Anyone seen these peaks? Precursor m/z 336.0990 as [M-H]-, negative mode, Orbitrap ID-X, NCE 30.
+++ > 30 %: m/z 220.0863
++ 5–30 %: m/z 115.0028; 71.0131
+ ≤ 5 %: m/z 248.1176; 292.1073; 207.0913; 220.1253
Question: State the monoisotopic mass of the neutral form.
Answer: 337.1063
Question: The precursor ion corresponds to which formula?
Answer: C18H14N3O4-
Question: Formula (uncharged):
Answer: C18H15N3O4
Question: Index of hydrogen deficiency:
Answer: 13
Question: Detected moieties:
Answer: carboxylic acid; benzene ring; pyrimidine
Question: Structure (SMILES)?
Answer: O=C(O)CC(Nc1nc(-c2ccccc2)nc2ccccc12)C(=O)O
